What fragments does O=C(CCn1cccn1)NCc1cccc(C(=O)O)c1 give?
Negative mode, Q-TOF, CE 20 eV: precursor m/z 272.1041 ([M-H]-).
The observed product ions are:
272.105|59 "C14H14N3O3-",
228.115|40 "C13H14N3O-",
204.067|100 "C11H10NO3-",
160.077|38 "C10H10NO-",
121.040|4 "C6H5N2O-",
67.031|21 "C3H3N2-"
